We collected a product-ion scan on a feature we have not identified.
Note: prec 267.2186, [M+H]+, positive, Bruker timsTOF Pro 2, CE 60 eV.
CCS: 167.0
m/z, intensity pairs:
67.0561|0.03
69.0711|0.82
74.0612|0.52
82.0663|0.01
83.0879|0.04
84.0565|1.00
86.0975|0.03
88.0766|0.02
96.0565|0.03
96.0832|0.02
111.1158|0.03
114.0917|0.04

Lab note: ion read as [M+H]+, so M = 267.2186 - 1.0073 = 266.2113 Da.
Formula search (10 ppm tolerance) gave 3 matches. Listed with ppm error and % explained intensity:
C11H27FN4O2 -1.8 ppm, 23%
C14H26N4O +2.5 ppm, 98%
C7H23FN10 +8.3 ppm, 34%
Flag: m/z 74.0612 has no C7H23FN10-derived formula; C14H26N4O gives C3H8NO+.
Taking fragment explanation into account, C14H26N4O ranks highest (+2.5 ppm; RDBE 4).
Annotated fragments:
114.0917 C6H12NO+, loss of C8H15N3
84.0565 C3H6N3+, loss of C11H21NO
74.0612 C3H8NO+, loss of C11H19N3
69.0711 C5H9+, loss of C9H18N4O
67.0561 C5H7+, loss of C9H20N4O
For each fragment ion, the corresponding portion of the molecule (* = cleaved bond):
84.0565 *c1ncnn1C
74.0612 *CN(*)CCO
Record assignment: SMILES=CCC1CCC(N(CCO)Cc2ncnn2C)CC1; formula=C14H26N4O
